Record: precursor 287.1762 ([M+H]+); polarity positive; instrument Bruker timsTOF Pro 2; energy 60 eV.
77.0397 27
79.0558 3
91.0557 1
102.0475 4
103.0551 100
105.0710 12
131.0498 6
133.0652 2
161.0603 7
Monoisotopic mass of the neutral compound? 286.1681
Q: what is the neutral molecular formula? C17H22N2O2
Structure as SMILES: c1ccc(C(=O)NC2CC(N)C23CCC3)c2c1COCC2
